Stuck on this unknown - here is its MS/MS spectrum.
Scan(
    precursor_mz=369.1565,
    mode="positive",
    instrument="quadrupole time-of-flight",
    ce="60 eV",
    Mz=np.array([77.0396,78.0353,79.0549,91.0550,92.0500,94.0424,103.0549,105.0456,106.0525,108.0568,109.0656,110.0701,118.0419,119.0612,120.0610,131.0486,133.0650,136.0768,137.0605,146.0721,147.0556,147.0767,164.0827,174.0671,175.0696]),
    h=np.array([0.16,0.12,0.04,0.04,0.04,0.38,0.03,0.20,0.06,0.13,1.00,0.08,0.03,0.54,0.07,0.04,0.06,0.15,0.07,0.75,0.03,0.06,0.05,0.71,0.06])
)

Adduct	[M+H]+
Neutral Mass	368.1485
Precursor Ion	C19H21N4O4+
Fragments	174.0671 C9H8N3O+, 146.0721 C8H8N3+, 109.0656 C7H9O+
Diagnostic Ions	91.0550 = benzyl/tropylium, 77.0396 = phenyl
Formula	C19H20N4O4
Rdbe	12
Groups	carboxylic acid, amide, methoxy, benzene ring, pyrazole, pyrimidine
Smiles	COc1cccc(C(CC(=O)O)NC(=O)c2cnc3cc(C)nn3c2C)c1
